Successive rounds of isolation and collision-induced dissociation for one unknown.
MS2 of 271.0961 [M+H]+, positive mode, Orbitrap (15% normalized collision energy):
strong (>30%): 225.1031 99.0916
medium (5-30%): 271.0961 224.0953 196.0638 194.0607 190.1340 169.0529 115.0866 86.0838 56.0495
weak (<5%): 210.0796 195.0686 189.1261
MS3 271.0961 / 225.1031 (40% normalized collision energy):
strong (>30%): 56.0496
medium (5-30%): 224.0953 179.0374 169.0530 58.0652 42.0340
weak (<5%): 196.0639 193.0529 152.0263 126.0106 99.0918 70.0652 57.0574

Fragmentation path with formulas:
C11H16ClN4O2+, minus NO2 gives C11H16ClN3+
FORMULA	C11H15ClN4O2
SMILES	CCN(Cc1ccc(Cl)nc1)C(=C[N+](=O)[O-])NC
NAME	Nitenpyram
